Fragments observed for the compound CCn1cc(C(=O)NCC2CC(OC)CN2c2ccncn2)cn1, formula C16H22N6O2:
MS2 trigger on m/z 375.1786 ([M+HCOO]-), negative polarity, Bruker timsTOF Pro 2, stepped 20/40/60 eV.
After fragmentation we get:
mz | norm. int. [%]
:-: | :-:
138.068 | 13.0
297.148 | 89.9
329.173 | 100.0
